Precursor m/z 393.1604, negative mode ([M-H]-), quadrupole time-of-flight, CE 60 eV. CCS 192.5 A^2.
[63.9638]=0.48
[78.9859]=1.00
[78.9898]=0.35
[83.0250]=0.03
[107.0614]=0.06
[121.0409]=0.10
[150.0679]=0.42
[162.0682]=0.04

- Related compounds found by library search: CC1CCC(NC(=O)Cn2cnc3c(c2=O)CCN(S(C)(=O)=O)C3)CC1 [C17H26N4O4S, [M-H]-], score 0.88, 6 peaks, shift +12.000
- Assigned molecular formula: C18H26N4O4S
- Compound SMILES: CS(=O)(=O)N1CCc2c(ncn(CC(=O)NCCC3=CCCCC3)c2=O)C1
